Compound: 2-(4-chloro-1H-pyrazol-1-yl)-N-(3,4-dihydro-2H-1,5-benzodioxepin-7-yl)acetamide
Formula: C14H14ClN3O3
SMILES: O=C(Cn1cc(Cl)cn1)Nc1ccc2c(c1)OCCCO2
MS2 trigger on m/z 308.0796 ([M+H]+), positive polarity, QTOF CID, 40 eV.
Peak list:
- abundant (30-100%): 115.006
- less abundant (5-30%): 79.029, 109.052, 120.045, 148.040, 150.055, 165.079, 166.086, 178.087
- low abundance (0-5%): 87.994, 92.050, 108.044, 136.040, 137.047
